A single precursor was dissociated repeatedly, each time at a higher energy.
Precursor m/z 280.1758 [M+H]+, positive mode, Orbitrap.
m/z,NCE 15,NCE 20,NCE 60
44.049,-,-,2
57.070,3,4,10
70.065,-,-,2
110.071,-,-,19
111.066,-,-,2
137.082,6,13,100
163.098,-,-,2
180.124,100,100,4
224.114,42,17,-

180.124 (C8H14N5+) dominates at low energy and 137.082 (C6H9N4+) at high energy.
FRAGMENTS	224.114 C9H14N5O2+; 180.124 C8H14N5+; 137.082 C6H9N4+
FORMULA	C13H21N5O2
SMILES	CC(C)(C)OC(=O)N1CCN(c2ncc(N)cn2)CC1
NAME	tert-butyl 4-(5-aminopyrimidin-2-yl)piperazine-1-carboxylate
